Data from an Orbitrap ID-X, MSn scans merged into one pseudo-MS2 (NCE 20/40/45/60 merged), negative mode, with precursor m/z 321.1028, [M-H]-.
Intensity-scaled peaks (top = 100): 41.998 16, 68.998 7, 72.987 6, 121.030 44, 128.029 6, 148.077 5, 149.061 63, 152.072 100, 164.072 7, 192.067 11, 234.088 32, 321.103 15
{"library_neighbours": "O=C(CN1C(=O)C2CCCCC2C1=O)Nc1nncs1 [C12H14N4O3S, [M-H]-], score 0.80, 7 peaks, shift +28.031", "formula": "C14H18N4O3S", "precursor_ion": "C14H17N4O3S-", "fragments": "192.067 C10H10NO3-; 164.072 C9H10NO2-; 152.072 C8H10NO2-; 149.061 C9H9O2-; 128.029 C4H6N3S-; 121.030 C7H5O2-; 68.998 C3HO2-; 41.998 CNO-", "smiles": "CCc1nnc(NC(=O)CN2C(=O)C3CCCCC3C2=O)s1"}
